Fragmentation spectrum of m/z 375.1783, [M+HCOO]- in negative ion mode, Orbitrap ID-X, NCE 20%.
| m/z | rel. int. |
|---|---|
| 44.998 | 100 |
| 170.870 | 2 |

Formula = C16H22N6O2
Smiles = Cc1nnc2ccc(N3CCCN(C(=O)C4CCOC4)CC3)nn12
